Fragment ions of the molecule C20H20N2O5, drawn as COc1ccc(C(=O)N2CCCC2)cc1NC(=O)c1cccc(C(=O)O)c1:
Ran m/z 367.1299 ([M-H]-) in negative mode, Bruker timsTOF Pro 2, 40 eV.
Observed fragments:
(194.062,15);(202.075,40);(211.064,33);(231.078,100);(261.066,10);(289.096,17);(291.113,32);(307.107,94)
Collision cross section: 206.4
